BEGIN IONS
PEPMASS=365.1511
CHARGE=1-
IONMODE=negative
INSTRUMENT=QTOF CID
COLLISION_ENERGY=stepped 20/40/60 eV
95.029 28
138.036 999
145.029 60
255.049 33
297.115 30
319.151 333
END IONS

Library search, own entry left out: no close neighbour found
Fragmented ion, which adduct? [M+HCOO]-
Candidate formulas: C13H25F4O2P (+0.2 ppm), C20H20N2O2 (+1.3 ppm), C17H21FN2O3 (-2.3 ppm), C19H25ClO2 (-4.4 ppm); 34 CHNOPSFCl formulas within 10 ppm
Molecular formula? C17H21FN2O3
SMILES: O=C(NCCC(=O)N1CCOCC12CCC2)c1ccc(F)cc1
